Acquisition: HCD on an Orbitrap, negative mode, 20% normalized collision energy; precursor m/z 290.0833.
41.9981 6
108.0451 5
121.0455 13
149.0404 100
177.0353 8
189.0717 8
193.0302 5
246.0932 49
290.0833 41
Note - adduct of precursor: [M-H]-. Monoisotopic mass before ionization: 291.0907. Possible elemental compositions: C15H14FNO4 (-0.4 ppm), C7H18FN3O6S (+1.9 ppm), C16H10FN5 (-5.0 ppm); 20 CHNOPSFCl formulas within 5 ppm. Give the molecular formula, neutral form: C15H14FNO4. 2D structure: c1(F)cccc2c(C)c(C(=O)N3CCCC3C(=O)O)oc12.
